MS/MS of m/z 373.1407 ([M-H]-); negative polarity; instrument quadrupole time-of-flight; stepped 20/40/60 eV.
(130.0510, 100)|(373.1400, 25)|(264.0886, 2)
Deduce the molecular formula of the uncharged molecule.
C19H22N2O6
rdbe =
10
Resolved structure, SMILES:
C1(C(=O)O)CN(C(=O)Cc2ccc(OCc3c(C)noc3C)cc2)CCO1
